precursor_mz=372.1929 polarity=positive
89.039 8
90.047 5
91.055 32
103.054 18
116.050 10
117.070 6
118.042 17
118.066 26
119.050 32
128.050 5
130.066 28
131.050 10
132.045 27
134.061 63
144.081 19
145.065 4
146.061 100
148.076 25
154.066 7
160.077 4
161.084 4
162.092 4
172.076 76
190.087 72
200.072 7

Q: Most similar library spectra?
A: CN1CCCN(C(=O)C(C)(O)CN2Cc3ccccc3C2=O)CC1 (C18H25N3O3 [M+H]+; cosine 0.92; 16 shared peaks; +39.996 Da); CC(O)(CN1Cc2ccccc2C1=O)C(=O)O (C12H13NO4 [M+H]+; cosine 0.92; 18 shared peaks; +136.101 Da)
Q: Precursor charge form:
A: [M+H]+
Q: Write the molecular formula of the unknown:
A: C20H25N3O4
Q: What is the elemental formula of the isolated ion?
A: C20H26N3O4+
Q: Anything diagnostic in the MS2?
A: 91.055 = benzyl/tropylium
Q: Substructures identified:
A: amide, lactam, alcohol, benzene ring
Q: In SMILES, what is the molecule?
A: CC(O)(CN1Cc2ccccc2C1=O)C(=O)N1CC(NC(=O)C2CCC2)C1
Q: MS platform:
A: Bruker timsTOF Pro 2
Q: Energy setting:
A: 60 eV
Q: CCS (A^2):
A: 181.8
